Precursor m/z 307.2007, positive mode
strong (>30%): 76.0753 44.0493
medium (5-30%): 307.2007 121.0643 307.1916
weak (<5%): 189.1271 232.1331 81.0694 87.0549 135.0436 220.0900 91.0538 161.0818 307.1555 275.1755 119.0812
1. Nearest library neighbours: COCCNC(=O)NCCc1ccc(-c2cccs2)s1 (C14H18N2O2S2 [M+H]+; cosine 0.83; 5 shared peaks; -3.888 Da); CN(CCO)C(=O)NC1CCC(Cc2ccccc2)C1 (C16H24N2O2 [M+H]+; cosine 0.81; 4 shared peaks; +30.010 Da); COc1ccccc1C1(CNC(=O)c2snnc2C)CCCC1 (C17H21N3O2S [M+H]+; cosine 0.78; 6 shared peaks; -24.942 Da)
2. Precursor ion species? [M+H]+
3. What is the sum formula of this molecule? C17H26N2O3
4. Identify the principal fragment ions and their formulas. 121.0643 C8H9O+; 76.0753 C3H10NO+; 44.0493 C2H6N+
5. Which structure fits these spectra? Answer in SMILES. COCCNC(=O)NCC1(c2ccc(OC)cc2)CCCC1
6. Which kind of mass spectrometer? Orbitrap ID-X
7. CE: NCE 15/20/30/60 merged
